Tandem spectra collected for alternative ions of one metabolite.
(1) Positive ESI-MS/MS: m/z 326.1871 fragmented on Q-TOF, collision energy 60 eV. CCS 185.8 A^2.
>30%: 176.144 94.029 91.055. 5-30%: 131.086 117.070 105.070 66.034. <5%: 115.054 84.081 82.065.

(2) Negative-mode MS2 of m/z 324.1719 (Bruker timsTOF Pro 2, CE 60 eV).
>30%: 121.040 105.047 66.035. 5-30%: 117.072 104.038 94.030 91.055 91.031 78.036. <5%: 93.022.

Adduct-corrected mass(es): 325.1798 from 326.1871 as [M+H]+; 325.1792 from 324.1719 as [M-H]-.
Neutral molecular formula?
C19H23N3O2
Identify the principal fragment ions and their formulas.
from the [M-H]- precursor, 105.047 C6H5N2-; 104.038 C6H4N2-; 91.031 C5H3N2-; 78.036 C5H4N-; 66.035 C4H4N-
Translate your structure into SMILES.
O=C(NCC(=O)N1CCC(Cc2ccccc2)CC1)c1ccc[nH]1
